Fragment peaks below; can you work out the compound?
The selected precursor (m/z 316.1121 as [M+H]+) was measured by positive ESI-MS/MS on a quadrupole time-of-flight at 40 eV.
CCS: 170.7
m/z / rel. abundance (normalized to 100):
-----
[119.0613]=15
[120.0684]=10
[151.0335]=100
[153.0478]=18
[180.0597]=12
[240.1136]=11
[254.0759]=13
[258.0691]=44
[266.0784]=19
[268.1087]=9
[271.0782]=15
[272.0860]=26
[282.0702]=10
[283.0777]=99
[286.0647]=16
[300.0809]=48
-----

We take [M+H]+, so the intact neutral weighs 316.1121 - 1.0073 = 315.1048 Da.
We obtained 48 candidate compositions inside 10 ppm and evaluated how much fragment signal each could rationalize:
C16H17N3O2S +2.1 ppm, 100%
C13H15F2N3O4 +5.6 ppm, 94%
C9H20ClFN5O2P +6.7 ppm, 96%
C9H14FN9OS +7.0 ppm, 96%
C16H17N3O2S (+2.1 ppm, RDBE 10) gives the best fit to the product ions.
Subformula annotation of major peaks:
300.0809 C15H14N3O2S+, loss of CH4
286.0647 C14H12N3O2S+, loss of C2H6
283.0777 C15H13N3OS+, loss of CH5O
272.0860 C14H14N3OS+, loss of C2H4O
258.0691 C13H12N3OS+, loss of C3H6O
Output: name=2-(2,3-dimethoxyphenyl)-4-(1,3-dimethyl-1H-pyrazol-4-yl)-1,3-thiazole; formula=C16H17N3O2S; smiles=n1c(C)c(-c2csc(-c3cccc(OC)c3OC)n2)cn1C
